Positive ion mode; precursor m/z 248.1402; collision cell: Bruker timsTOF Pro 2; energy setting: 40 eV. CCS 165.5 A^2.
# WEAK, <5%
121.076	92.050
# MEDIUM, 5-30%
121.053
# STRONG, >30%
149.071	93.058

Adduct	[M+H]+
Candidate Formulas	C10H18FN3O3 (-1.2 ppm), C11H22NO3P (-3.3 ppm), C13H17N3O2 (+3.4 ppm), C8H17F4N3O (+8.7 ppm); 6 CHNOPSFCl formulas within 10 ppm
Formula	C13H17N3O2
Fragments	149.071 C8H9N2O+, 121.053 C7H7NO+, 93.058 C6H7N+
Smiles	Cc1cc(C(=O)NCC(=O)N2CCCC2)ccn1
